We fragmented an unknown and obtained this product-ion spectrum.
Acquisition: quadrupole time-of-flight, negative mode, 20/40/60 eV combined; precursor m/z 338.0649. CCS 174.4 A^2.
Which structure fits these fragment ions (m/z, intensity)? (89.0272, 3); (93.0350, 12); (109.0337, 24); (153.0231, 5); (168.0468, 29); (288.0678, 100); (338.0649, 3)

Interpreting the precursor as [M-H]- gives M = 338.0649 + 1.0073, i.e. 339.0722 Da.
Formula: C16H12F3NO4, +1.0 ppm, RDBE 10 (one of 91 candidates at 10 ppm).
The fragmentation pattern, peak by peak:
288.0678 C15H11FNO4-, loss of CF2
168.0468 C8H7FNO2-, loss of C8H4F2O2
153.0231 C7H4FNO2-, loss of C9H7F2O2
109.0337 C6H4FN-, loss of C10H7F2O4
93.0350 C6H5O-, loss of C10H6F3NO3
Fragment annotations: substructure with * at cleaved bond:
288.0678 *Oc1ccccc1C(=O)Nc1ccc(F)c(C(=O)OC)c1
168.0468 *Nc1ccc(F)c(C(=O)OC)c1
153.0231 *Nc1ccc(F)c(C(=O)O*)c1
109.0337 *Nc1ccc(F)c(*)c1
Result: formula C16H12F3NO4, SMILES COC(=O)c1cc(NC(=O)c2ccccc2OC(F)F)ccc1F
